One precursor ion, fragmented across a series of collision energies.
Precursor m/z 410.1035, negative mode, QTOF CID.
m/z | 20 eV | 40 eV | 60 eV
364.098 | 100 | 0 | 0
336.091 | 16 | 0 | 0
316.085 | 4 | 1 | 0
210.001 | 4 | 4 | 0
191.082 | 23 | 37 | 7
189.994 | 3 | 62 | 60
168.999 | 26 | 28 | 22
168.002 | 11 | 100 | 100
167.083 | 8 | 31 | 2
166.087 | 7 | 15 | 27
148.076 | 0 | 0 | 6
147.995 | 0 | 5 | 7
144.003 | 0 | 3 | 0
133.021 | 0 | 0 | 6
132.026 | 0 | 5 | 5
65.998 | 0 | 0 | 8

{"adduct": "[M+HCOO]-", "fragments": "364.098 C16H16ClFN5O2-; 167.083 C8H11N2O2-", "formula": "C16H17ClFN5O2", "smiles": "NC(=O)C1(NC(=O)c2cn(-c3cccc(Cl)c3F)nn2)CCCCC1"}
